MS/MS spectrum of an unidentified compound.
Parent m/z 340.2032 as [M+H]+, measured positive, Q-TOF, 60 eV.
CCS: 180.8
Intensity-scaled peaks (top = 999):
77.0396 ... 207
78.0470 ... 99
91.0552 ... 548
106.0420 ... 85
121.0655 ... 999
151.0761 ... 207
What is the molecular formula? C20H25N3O2. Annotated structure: COc1ccc(CNC(c2nc3ccccc3[nH]2)C(C)C)c(OC)c1.
